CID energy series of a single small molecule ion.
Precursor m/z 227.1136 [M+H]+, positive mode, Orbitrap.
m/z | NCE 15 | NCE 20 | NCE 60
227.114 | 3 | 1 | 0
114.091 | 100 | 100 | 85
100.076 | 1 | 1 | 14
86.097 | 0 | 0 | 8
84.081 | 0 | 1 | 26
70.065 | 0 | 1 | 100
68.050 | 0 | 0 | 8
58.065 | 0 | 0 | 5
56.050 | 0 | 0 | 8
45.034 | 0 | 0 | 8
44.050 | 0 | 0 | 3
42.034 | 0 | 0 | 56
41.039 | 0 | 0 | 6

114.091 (C6H12NO+) rules the low-energy spectrum, and 70.065 (C4H8N+) rules the high-energy one.
MS2 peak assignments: 114.091 C6H12NO+, 100.076 C5H10NO+, 84.081 C5H10N+, 70.065 C4H8N+, 42.034 C2H4N+
Composition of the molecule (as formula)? C9H14N4O3
Connectivity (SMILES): O=[N+]([O-])c1cncn1CCN1CCOCC1
Which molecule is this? Nimorazole
